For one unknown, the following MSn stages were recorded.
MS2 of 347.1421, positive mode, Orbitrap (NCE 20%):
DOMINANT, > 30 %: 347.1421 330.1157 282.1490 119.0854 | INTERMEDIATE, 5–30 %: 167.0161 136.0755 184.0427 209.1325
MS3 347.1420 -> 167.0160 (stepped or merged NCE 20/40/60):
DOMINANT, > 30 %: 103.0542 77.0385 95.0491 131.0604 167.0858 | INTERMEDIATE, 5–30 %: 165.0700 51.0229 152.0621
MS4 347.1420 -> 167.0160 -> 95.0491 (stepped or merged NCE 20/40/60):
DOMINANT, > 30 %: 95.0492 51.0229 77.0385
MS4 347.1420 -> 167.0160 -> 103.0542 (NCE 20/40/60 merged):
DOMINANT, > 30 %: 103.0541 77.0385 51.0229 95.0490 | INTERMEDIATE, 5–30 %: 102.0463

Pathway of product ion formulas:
C18H23N2O3S+ -(C10H16N2O)-> C8H7O2S+ -(C2OS)-> C6H7O+
C18H23N2O3S+ -(C10H16N2O)-> C8H7O2S+ -(O2S)-> C8H7+
1. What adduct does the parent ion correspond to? [M+H]+
2. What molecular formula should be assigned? C18H22N2O3S
3. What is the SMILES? CCC(C(=O)NCCc1ccc(S(N)(=O)=O)cc1)c1ccccc1
